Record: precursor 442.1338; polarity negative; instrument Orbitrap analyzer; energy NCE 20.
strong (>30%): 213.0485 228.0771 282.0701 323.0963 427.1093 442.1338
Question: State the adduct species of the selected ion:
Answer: [M-H]-
Question: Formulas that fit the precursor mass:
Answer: C24H21N5O2S (-1.2 ppm), C16H28ClF2N5OS2 (+4.3 ppm), C24H26FNO2S2 (+4.9 ppm); 111 CHNOPSFCl formulas within 5 ppm
Question: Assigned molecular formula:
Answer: C24H21N5O2S
Question: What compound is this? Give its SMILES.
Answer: Cc1nn(-c2ccccc2)c2sc(C(=O)Nc3c(C)n(C)n(-c4ccccc4)c3=O)cc12
